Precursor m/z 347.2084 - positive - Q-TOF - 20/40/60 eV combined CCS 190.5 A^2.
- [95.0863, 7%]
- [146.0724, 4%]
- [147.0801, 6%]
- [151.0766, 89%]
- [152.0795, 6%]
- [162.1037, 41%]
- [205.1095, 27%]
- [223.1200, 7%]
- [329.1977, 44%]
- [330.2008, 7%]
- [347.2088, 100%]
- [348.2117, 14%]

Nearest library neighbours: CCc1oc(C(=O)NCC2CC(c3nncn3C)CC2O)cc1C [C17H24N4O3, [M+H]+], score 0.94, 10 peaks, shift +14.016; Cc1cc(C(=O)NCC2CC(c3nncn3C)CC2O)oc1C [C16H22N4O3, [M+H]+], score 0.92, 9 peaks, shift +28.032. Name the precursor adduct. [M+H]+. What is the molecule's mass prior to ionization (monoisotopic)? 346.2005. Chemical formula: C18H26N4O3. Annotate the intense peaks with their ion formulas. 329.1977 C18H25N4O2+, 162.1037 C9H12N3+, 151.0766 C9H11O2+. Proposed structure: CCc1cc(C(=O)NCC2CC(c3nncn3C)CC2O)oc1CC.
